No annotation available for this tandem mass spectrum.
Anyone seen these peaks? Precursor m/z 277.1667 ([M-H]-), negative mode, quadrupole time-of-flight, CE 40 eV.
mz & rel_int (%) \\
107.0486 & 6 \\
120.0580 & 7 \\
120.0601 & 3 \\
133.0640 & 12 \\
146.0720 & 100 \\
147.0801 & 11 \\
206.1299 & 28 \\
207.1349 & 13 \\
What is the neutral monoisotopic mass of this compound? 278.1743
Ion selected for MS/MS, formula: C14H21N4O2-
Can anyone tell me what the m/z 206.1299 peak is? C11H16N3O-
Give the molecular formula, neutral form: C14H22N4O2
Proposed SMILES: CCNC(=O)Nc1ccc(N2CC(C)OC(C)C2)nc1
